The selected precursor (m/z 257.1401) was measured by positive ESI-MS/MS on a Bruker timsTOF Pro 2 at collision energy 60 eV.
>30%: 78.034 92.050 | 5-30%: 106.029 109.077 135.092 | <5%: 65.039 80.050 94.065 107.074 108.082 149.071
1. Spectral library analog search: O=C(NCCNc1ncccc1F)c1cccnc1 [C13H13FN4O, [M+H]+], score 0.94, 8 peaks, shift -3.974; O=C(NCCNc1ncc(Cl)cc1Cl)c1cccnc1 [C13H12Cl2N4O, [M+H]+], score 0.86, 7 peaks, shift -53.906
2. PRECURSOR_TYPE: [M+H]+
3. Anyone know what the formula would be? C14H16N4O
4. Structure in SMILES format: Cc1ccnc(NCCNC(=O)c2cccnc2)c1
5. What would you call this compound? N-{2-[(4-methylpyridin-2-yl)amino]ethyl}pyridine-3-carboxamide
